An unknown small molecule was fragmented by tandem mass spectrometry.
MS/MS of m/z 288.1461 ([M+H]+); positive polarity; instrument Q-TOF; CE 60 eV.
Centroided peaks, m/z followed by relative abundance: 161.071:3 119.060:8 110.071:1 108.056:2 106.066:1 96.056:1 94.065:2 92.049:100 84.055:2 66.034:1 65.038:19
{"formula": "C14H17N5O2", "smiles": "n1c(C)cccc1C(=O)N1CCOC(c2nc(C)n[nH]2)C1"}
